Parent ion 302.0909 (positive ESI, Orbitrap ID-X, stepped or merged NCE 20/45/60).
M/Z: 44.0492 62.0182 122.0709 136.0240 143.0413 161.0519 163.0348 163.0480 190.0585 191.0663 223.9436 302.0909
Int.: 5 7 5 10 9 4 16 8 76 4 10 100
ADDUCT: [M+H]+
NEUTRAL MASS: 301.0838
FORMULA: C13H11F4N3O
SMILES: Fc1ccc(OCCNc2cc(C(F)(F)F)ncn2)cc1
